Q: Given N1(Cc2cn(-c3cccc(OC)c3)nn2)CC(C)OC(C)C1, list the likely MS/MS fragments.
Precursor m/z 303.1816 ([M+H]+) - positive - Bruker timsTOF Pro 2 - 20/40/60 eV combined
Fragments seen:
117.058:999 128.107:571[C7H14NO+] 160.076:558 145.053:495 275.176:431 303.182:351[C16H23N4O2+] 130.065:309 217.134:205 77.039:165[C6H5+] 90.047:158[C7H6+] 103.055:134 218.140:115 162.091:102 128.050:93 189.103:90 152.107:90 108.081:88[C7H10N+] 89.039:86[C7H5+] 110.097:80[C7H12N+]
CCS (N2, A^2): 179.5
